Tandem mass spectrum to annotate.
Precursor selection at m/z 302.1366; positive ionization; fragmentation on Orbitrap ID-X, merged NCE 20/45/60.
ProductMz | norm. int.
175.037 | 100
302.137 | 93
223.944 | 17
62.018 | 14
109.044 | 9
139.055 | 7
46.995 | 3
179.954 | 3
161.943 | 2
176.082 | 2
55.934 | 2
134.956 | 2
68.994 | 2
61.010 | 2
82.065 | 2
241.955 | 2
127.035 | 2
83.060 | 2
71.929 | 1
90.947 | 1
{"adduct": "[M+H]+", "precursor_ion": "C15H19F3NO2+", "formula": "C15H18F3NO2", "rdbe": "6", "groups": "alcohol, tertiary amine, benzene ring, piperidine, pyrrolidine, trifluoromethyl", "smiles": "FC(F)(F)Oc1ccc(CN2C3CCC2CC(O)C3)cc1"}
